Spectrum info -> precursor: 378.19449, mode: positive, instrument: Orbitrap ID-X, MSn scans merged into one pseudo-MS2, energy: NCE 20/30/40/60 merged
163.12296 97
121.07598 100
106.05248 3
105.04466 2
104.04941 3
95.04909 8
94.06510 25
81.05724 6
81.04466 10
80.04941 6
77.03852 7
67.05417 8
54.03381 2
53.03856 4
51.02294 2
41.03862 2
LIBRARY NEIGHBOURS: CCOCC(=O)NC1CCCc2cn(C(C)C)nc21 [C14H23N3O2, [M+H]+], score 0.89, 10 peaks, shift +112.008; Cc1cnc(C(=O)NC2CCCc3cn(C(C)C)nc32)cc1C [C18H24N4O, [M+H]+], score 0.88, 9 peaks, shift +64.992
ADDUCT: [M+NH4]+
FORMULA: C18H24N4O2S
FRAGMENTS: 121.07598 C7H9N2+, 95.04909 C6H7O+, 94.06510 C6H8N+, 81.05724 C5H7N+, 81.04466 C4H5N2+, 80.04941 C5H6N+, 77.03852 C6H5+, 67.05417 C5H7+
SMILES: c1(C(C)(C)c2nnc(NC(=O)N3CCCC(CO)C3)s2)ccccc1
